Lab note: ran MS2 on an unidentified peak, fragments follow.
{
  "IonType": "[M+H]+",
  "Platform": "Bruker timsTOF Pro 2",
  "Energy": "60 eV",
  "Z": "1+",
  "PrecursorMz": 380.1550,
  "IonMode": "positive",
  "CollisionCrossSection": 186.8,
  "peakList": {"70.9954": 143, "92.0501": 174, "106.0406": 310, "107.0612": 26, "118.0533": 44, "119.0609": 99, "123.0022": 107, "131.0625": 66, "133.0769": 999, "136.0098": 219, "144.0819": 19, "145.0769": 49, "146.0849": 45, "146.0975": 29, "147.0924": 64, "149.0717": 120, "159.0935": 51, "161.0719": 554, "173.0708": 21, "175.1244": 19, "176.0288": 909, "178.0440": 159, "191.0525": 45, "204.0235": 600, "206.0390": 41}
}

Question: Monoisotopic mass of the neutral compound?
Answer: 379.1467
Question: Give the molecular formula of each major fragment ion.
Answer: 204.0235 C9H6N3OS+, 176.0288 C8H6N3S+, 133.0769 C8H9N2+
Question: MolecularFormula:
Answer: C20H21N5OS
Question: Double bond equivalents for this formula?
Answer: 13
Question: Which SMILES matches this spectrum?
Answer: Cc1nc(-c2ncccn2)sc1C(=O)N1CC(C)CN(C)c2ccccc21
